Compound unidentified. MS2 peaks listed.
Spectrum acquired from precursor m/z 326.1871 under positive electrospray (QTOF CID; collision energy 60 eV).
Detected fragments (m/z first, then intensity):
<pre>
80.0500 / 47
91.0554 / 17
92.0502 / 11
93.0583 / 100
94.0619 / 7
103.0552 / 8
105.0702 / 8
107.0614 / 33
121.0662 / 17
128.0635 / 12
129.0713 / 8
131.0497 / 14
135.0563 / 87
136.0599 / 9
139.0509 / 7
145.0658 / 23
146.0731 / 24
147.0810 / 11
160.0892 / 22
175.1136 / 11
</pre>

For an [M+H]+ ion, the uncharged species has mass 326.1871 - 1.0073 = 325.1798 Da.
Elemental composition C19H23N3O2 (+2.4 ppm, RDBE 10), picked from 28 formulas within 10 ppm.
Key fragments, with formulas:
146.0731 C8H8N3+, loss of C11H16O2
135.0563 C7H7N2O+, loss of C12H17NO
107.0614 C6H7N2+, loss of C13H17NO2
93.0583 C6H7N+, loss of C13H17N2O2
80.0500 C5H6N+, loss of C14H18N2O2
Each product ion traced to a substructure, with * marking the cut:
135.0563 *C(=O)NCc1ccncc1
107.0614 *NCc1ccncc1
93.0583 *Cc1ccncc1
80.0500 *c1ccncc1
The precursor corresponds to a C19H23N3O2 species with structure COc1ccc2c(c1)CCCC2CNC(=O)NCc1ccncc1.
